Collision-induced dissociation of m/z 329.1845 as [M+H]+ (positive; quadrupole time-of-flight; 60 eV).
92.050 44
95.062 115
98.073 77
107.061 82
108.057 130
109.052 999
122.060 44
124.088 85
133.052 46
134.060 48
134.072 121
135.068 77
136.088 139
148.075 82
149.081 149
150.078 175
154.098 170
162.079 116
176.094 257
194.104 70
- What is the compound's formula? C15H20N8O
- Please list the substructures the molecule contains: morpholine; pyrimidine
- Assigned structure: Cc1cc(N2CCOC(Cn3nc(C)nc3C)C2)n2ncnc2n1
